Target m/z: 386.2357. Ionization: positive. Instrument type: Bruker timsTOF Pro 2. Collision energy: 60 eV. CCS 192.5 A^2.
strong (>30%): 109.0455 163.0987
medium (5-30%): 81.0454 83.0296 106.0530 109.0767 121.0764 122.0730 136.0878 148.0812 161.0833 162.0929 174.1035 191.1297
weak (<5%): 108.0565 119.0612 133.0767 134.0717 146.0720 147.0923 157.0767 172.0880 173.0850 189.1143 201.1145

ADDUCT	[M+H]+
NEUTRAL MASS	385.2278
PRECURSOR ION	C21H29FN5O+
FRAGMENTS	162.0929 C10H12NO+; 109.0455 C7H6F+
FORMULA	C21H28FN5O
RDBE	10
GROUPS	amide, primary amine, benzene ring, pyrrolidine, pyrimidine, aryl fluoride
SMILES	n1c(C(=O)N(Cc2cccc(F)c2)C(C)C)nc(C)c(C)c1N1CCC(N)C1
